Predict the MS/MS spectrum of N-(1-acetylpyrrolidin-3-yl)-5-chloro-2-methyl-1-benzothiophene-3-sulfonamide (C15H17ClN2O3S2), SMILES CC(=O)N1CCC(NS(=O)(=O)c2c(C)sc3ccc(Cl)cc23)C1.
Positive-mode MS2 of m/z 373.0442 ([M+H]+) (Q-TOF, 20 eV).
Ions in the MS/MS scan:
30-100% at m/z 373.045 [C15H18ClN2O3S2+], 244.950 [C9H6ClO2S2+].
5-30% at m/z 331.035 [C13H16ClN2O2S2+], 196.983, 191.049, 180.988.
0-5% at m/z 149.039, 228.955 [C9H6ClOS2+], 127.087 [C6H11N2O+], 129.103 [C6H13N2O+].
